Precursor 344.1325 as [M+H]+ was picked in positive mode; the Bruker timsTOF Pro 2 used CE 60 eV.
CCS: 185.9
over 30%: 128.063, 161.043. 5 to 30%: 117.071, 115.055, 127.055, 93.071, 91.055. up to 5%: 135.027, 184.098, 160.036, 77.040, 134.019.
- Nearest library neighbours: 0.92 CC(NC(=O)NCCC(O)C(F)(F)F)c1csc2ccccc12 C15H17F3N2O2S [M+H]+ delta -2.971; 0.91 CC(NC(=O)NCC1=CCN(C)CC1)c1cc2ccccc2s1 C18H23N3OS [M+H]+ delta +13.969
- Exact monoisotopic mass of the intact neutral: 343.1242
- Which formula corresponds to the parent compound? C19H21NO3S
- Precursor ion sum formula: C19H22NO3S+
- how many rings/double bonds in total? 10
- Predicted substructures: carboxylic acid; amide; benzene ring; thiophene
- Give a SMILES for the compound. CC(NC(=O)C12CCC(C(=O)O)(CC1)C2)c1cc2ccccc2s1
- Name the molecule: 4-{[1-(1-benzothiophen-2-yl)ethyl]carbamoyl}bicyclo[2.2.1]heptane-1-carboxylic acid
